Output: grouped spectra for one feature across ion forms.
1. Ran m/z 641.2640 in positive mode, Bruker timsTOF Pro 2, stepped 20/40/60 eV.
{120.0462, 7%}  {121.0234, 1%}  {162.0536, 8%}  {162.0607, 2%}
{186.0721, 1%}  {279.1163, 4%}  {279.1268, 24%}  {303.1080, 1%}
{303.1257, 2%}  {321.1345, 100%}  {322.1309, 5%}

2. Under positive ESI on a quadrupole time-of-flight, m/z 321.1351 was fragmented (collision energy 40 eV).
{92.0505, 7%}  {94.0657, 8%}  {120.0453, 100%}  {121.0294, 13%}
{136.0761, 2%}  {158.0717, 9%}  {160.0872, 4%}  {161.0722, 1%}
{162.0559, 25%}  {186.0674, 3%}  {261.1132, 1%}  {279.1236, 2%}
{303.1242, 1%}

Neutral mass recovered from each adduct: 320.1284 from 641.2640 as [2M+H]+, 320.1278 from 321.1351 as [M+H]+.
Formula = C18H16N4O2
Fragments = from the [M+H]+ precursor, 162.0559 C9H8NO2+, 158.0717 C9H8N3+, 120.0453 C7H6NO+, 94.0657 C6H8N+, 92.0505 C6H6N+
Smiles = CC(=O)Nc1ccc(C(=O)Nc2ccc(-c3cc[nH]n3)cc2)cc1
